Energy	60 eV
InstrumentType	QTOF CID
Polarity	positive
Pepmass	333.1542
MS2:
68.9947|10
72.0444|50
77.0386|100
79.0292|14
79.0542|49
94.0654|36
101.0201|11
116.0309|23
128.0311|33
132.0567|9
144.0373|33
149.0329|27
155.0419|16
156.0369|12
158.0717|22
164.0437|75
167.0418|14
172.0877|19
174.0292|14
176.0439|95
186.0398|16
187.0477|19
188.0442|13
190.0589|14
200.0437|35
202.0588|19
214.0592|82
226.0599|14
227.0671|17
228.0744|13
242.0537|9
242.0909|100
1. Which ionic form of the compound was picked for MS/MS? [M+H]+
2. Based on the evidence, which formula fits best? C14H19F3N4O2
3. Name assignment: 2-{3-hydroxy-1-[6-(trifluoromethyl)pyridazin-3-yl]piperidin-3-yl}-N,N-dimethylacetamide
4. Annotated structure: C(F)(F)(F)c1ccc(N2CCCC(O)(CC(=O)N(C)C)C2)nn1
